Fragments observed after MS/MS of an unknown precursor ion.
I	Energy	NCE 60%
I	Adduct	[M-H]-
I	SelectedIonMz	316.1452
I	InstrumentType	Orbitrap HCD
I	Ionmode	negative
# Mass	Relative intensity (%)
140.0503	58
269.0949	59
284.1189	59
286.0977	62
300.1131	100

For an [M-H]- ion, the uncharged species has mass 316.1452 + 1.0073 = 317.1525 Da.
We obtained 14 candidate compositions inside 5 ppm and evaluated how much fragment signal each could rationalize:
C10H17F2N9O +0.2 ppm, 83%
C12H20F5N3O -0.6 ppm, 83%
C12H23N5O3S +1.0 ppm, 83%
C20H19N3O -1.1 ppm, 100%
C20H19N3O (-1.1 ppm, RDBE 13) gives the best fit to the product ions.
Observed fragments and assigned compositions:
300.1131 C19H14N3O-, loss of CH4
286.0977 C18H12N3O-, loss of C2H6
284.1189 C19H14N3-, loss of methanol (CH4O)
The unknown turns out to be Obatoclax; its formula is C20H19N3O and its SMILES is c1c(C)[nH]c(C=c2[nH]c(=C3C=c4ccccc4=N3)cc2OC)c1C.
